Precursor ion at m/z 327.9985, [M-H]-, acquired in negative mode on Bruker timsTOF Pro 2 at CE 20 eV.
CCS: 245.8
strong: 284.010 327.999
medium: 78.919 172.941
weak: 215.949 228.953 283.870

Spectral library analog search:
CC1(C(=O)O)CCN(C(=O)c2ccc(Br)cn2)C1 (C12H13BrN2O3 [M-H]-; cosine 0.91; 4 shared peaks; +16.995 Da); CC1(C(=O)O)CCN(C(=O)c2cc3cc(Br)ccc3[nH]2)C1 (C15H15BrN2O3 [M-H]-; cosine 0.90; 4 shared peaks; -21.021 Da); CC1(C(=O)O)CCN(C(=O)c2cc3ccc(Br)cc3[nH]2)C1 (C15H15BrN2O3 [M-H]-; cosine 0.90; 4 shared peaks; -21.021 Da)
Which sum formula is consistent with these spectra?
C13H13BrFNO3
Annotate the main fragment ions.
284.010 C12H12BrFNO-; 172.941 C6H3BrF-; 78.919 Br-
What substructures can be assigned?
carboxylic acid; amide; benzene ring; pyrrolidine; aryl fluoride; aryl bromide
What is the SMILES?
CC1(C(=O)O)CCN(C(=O)c2cc(F)cc(Br)c2)C1
Which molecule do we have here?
1-(3-bromo-5-fluorobenzoyl)-3-methylpyrrolidine-3-carboxylic acid
